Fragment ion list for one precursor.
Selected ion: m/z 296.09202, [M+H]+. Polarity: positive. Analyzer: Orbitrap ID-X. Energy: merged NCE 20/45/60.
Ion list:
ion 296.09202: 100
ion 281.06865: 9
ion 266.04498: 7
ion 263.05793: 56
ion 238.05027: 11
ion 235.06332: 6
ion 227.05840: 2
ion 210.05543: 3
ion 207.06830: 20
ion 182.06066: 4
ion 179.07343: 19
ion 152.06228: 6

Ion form [M+H]+; neutral M computed as 296.09202 - 1.0073 = 295.0847.
Got 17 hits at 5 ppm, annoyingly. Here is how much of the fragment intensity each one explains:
C8H15FN5O4P +0.6 ppm, 99%
C17H13NO4 +1.0 ppm, 100%
C9H14F5NO4 +1.5 ppm, 79%
C15H15F2NOS +1.7 ppm, 80%
C12H14ClN5O2 +3.9 ppm, 84%
C17H13NO4 was retained as the molecular formula: +1.0 ppm, RDBE 12, best fragment agreement.
Main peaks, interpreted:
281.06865 C16H11NO4+, loss of a methyl radical (CH3)
266.04498 C15H8NO4+, loss of C2H6
263.05793 C16H9NO3+, loss of CH5O
238.05027 C14H8NO3+, loss of C3H6O
235.06332 C15H9NO2+, loss of C2H5O2
207.06830 C14H9NO+, loss of C3H5O3
Which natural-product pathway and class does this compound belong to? Alkaloids / Tyrosine alkaloids / Aporphine alkaloids
Where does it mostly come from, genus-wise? Piper
The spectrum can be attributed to Piperolactam D, C17H13NO4, COc1c(OC)c(O)c2c3c(cc4ccccc42)NC(=O)c13.
